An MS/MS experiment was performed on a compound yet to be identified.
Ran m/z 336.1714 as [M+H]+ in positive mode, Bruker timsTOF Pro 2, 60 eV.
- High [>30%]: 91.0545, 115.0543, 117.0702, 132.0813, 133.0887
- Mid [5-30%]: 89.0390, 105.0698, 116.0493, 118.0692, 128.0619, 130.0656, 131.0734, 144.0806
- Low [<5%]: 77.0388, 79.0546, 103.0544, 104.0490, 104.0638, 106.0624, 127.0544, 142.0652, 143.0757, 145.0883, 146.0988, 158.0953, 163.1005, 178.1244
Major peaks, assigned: 132.0813 C9H10N+; 115.0543 C9H7+; 91.0545 C7H7+. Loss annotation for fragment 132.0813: C11H12N2O2. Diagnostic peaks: 91.0545 = benzyl/tropylium. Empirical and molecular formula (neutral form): C20H21N3O2. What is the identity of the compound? N-[(3-cyanophenyl)methyl]-2-methyl-2-phenylmorpholine-4-carboxamide. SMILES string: CC1(c2ccccc2)CN(C(=O)NCc2cccc(C#N)c2)CCO1.
